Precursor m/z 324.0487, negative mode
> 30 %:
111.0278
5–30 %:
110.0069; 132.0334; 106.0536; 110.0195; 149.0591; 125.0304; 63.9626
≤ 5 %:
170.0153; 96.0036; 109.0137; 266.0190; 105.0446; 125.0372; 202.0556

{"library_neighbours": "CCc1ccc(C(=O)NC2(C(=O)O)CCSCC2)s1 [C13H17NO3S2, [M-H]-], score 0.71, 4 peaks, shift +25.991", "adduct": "[M-H]-", "formula": "C13H15N3O3S2", "fragments": "132.0334 C7H4N2O-; 111.0278 C6H7S-; 110.0069 C5H4NS-", "smiles": "CCc1ccc(S(=O)(=O)Nc2ccc(NC(N)=O)cc2)s1", "name": "[4-(5-ethylthiophene-2-sulfonamido)phenyl]urea", "instrument": "Bruker timsTOF Pro 2", "collision_energy": "60 eV", "ccs": "176.2"}
